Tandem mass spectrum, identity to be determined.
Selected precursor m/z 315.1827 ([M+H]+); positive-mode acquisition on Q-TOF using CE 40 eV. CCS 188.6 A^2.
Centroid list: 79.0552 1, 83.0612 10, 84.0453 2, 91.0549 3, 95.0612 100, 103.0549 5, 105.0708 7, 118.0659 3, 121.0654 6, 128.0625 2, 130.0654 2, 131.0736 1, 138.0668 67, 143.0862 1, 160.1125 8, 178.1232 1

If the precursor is [M+H]+, then M = 315.1827 - 1.0073 = 314.1754 Da.
formula_candidates=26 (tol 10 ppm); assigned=C17H22N4O2; error=+3.7 ppm; rdbe=9
Here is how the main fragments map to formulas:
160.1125 C11H14N+, loss of C6H9N3O2
138.0668 C6H8N3O+, loss of C11H15NO
121.0654 C8H9O+, loss of C9H14N4O
105.0708 C8H9+, loss of C9H14N4O2
103.0549 C8H7+, loss of C9H16N4O2
95.0612 C5H7N2+, loss of C12H16N2O2
83.0612 C4H7N2+, loss of C13H16N2O2
Spectrum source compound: CC1CN(C(=O)NCc2cnn(C)c2)CC(c2ccccc2)O1, C17H22N4O2.
